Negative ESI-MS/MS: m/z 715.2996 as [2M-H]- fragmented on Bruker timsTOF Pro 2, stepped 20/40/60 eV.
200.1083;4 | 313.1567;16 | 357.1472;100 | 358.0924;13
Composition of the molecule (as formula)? C19H22N2O5. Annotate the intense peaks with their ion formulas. 357.1472 C19H21N2O5-; 313.1567 C18H21N2O3-; 200.1083 C13H14NO-. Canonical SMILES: Cc1cc(C2(NC(=O)CCc3ccccc3C(=O)O)CCOCC2)on1. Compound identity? 2-(2-{[4-(3-methyl-1,2-oxazol-5-yl)oxan-4-yl]carbamoyl}ethyl)benzoic acid.
